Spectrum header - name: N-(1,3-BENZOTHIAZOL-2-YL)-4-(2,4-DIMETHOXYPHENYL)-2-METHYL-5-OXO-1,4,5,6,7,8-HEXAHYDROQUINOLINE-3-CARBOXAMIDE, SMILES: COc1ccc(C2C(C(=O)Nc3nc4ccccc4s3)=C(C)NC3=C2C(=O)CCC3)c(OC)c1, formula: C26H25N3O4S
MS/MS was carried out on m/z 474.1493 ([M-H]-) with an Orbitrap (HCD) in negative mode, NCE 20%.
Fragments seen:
[149.017,86] "C7H5N2S-"
[160.076,12] "C10H10NO-"
[298.145,100] "C18H20NO3-"
[336.081,29] "C18H14N3O2S-"
[474.150,5]
